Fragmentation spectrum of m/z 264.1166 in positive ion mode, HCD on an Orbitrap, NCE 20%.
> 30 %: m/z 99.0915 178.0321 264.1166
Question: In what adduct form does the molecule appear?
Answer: [M+H]+
Question: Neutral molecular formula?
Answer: C13H17N3OS
Question: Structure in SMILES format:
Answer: COc1ccc2nc(CN3CCNCC3)sc2c1
